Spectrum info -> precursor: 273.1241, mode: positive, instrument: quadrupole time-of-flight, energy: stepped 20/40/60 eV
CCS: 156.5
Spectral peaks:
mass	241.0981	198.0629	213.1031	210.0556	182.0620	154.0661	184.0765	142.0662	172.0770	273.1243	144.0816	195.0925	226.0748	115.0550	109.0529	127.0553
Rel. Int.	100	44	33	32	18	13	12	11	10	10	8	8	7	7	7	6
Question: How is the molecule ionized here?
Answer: [M+H]+
Question: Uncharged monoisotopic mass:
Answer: 272.1161
Question: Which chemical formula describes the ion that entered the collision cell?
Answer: C15H17N2O3+
Question: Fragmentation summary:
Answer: 241.0981 C14H13N2O2+; 226.0748 C13H10N2O2+; 213.1031 C13H13N2O+; 210.0556 C13H8NO2+; 195.0925 C13H11N2+
Question: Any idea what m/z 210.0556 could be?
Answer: C13H8NO2+
Question: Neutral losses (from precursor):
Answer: CH4O (methanol) to 241.0981
Question: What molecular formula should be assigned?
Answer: C15H16N2O3
Question: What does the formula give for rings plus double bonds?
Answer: 9
Question: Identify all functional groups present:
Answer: amide, methoxy, benzene ring, pyridine
Question: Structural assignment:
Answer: C(OC)c1cccc(NC(=O)c2ccn(C)c(=O)c2)c1
